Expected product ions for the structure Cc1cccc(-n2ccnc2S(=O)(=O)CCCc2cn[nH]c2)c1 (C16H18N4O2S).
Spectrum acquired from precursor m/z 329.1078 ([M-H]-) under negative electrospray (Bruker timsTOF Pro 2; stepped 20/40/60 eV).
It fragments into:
n	M/Z	I(rel)
1	82.0179	3
2	106.0665	33
3	129.9845	30
4	157.0780	100
5	221.0385	4
6	329.1097	48
Ion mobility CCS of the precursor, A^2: 172.0
